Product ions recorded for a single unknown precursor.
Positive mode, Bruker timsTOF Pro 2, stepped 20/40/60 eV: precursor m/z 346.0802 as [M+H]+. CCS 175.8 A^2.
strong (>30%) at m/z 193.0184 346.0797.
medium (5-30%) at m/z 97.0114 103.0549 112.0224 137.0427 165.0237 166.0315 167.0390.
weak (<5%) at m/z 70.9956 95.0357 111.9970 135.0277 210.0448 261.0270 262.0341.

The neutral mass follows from [M+H]+ as 346.0802 - 1.0073 = 345.0729 Da.
96 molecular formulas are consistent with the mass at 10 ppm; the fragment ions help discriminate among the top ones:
C12H16FN5O2S2 -0.1 ppm, 100%
C10H10F3N9S -0.8 ppm, 100%
C15H15N5OS2 +3.2 ppm, 100%
Fragment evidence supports C15H15N5OS2 and C10H10F3N9S equally; accepted formula C15H15N5OS2 at +3.2 ppm with RDBE 11.
MS2 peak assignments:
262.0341 C13H12NOS2+, loss of C2H4N4
193.0184 C7H5N4OS+, loss of C8H11NS
167.0390 C6H7N4S+, loss of C9H9NOS
166.0315 C8H8NOS+, loss of C7H8N4S
165.0237 C6H5N4S+, loss of C9H11NOS
137.0427 C8H9S+, loss of C7H7N5OS
112.0224 C5H6NS+, loss of C10H10N4OS
97.0114 C5H5S+, loss of C10H11N5OS
Annotated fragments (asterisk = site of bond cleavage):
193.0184 *C(=O)c1sc(-c2nnc[nH]2)nc1C
167.0390 *c1sc(-c2nnc[nH]2)nc1C
165.0237 *c1sc(-c2nnc[nH]2)nc1C
137.0427 *CCCC(*)c1ccsc1
Everything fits Cc1nc(-c2nnc[nH]2)sc1C(=O)N1CCCC1c1ccsc1, a C15H15N5OS2 molecule.
